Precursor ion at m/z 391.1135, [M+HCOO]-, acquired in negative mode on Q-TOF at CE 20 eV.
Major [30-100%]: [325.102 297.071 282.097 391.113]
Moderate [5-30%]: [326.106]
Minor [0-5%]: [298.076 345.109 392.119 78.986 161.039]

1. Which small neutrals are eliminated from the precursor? CH2O2 (formic acid from the adduct) to 345.109
2. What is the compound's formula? C15H20F2N2O3S
3. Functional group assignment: sulfone, urea, benzene ring, aryl fluoride
4. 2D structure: CS(=O)(=O)CCCNC(=O)NC1(c2ccc(F)cc2F)CCC1
